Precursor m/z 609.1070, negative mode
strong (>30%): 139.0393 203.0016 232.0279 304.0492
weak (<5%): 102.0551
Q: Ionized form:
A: [2M-H]-
Q: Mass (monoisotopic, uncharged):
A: 305.0569
Q: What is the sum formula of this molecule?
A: C11H15NO7S
Q: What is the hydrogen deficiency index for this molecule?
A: 5
Q: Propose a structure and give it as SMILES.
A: COC(=O)c1cc(S(=O)(=O)N(C)C(C)C(=O)O)oc1C
Q: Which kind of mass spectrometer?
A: Bruker timsTOF Pro 2
Q: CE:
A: 40 eV
Q: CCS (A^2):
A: 220.8
